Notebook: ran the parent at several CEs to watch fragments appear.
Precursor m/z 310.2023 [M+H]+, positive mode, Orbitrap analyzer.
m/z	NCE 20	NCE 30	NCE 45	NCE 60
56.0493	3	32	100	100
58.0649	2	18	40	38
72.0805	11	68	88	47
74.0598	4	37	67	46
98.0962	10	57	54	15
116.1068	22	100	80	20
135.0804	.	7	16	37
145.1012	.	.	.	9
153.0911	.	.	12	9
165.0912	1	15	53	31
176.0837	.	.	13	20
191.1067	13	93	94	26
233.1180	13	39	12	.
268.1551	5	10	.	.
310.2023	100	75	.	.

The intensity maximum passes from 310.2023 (C17H28NO4+) at low energy to 56.0493 (C3H6N+) at high energy.
Fragment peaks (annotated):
268.1551 C14H22NO4+; 233.1180 C14H17O3+; 191.1067 C12H15O2+; 176.0837 C11H12O2+; 165.0912 C10H13O2+; 153.0911 C9H13O2+; 135.0804 C9H11O+; 116.1068 C6H14NO+
Based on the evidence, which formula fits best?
C17H27NO4
Into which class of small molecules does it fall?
Phenol esters
Identified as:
Metipranolol
What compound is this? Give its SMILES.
Cc1c(C)c(OCC(O)CNC(C)C)cc(C)c1OC(C)=O
